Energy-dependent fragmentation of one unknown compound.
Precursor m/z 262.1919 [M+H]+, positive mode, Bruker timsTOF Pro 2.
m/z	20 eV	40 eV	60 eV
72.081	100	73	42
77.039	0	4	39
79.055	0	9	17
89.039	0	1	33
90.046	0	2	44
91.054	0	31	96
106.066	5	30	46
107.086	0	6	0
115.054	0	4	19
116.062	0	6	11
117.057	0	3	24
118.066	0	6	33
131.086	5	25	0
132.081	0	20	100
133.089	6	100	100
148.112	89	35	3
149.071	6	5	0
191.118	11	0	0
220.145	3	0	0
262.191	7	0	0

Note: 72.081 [C4H10N+] is the top peak at low CE, replaced by 132.081 [C9H10N+] once the energy is high.
1. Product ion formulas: 191.118 C11H15N2O+; 148.112 C10H14N+; 133.089 C9H11N+; 132.081 C9H10N+; 131.086 C10H11+; 118.066 C8H8N+; 117.057 C8H7N+; 116.062 C9H8+
2. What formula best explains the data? C15H23N3O
3. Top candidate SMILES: CC(C)Nc1cccc(CNC(=O)N(C)C2CC2)c1
